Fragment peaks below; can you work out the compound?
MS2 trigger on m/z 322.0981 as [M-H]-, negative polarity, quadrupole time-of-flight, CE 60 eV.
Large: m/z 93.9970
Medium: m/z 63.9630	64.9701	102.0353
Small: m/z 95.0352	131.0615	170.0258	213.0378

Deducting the [M-H]- adduct from the precursor gives 322.0981 + 1.0073 = 323.1054 Da.
For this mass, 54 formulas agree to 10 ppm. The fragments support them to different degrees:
C13H17N5O3S +0.5 ppm, 100%
C10H18FN5O4S -3.0 ppm, 100%
C8H17F4N5O2S +4.5 ppm, 93%
C11H22N3O4PS -4.6 ppm, 98%
Tied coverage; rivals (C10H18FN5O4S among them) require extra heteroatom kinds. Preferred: C13H17N5O3S, +0.5 ppm, RDBE 8.
Peak-by-peak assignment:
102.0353 C7H4N-, loss of C6H12N4O3S
93.9970 CH4NO2S-, loss of C12H12N4O
64.9701 HO2S-, loss of C13H15N5O
63.9630 O2S-, loss of C13H16N5O
Substructure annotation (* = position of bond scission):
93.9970 *S(=O)(=O)NC
Spectrum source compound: CCn1cnnc1CNC(=O)c1cccc(S(=O)(=O)NC)c1, C13H17N5O3S.
